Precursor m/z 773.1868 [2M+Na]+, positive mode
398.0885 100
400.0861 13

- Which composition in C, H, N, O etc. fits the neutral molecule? C18H18ClN3O4
- Sum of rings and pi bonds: 11
- MS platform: Bruker timsTOF Pro 2
- Energy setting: 60 eV
- CCS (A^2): 261.4
